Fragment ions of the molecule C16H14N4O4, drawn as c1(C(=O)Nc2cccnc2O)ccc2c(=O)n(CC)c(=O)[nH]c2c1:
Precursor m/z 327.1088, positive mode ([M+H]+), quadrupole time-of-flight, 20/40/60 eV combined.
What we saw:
MZ: 105.045; ab: 23; assignment: C6H5N2+ / MZ: 118.029; ab: 25 / MZ: 133.040; ab: 18; assignment: C7H5N2O+ / MZ: 161.035; ab: 20; assignment: C8H5N2O2+ / MZ: 161.072; ab: 15; assignment: C9H9N2O+ / MZ: 189.067; ab: 26; assignment: C10H9N2O2+ / MZ: 217.062; ab: 100; assignment: C11H9N2O3+ / MZ: 309.098; ab: 43; assignment: C16H13N4O3+
Collision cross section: 182.1
